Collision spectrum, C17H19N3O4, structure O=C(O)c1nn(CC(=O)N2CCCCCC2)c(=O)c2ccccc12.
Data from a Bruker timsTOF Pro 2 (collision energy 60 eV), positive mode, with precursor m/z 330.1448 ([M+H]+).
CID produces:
'100.113','55' [C6H14N+]
'102.034','245'
'130.029','999' [C8H4NO+]
'148.040','86'
'175.050','136' [C9H7N2O2+]
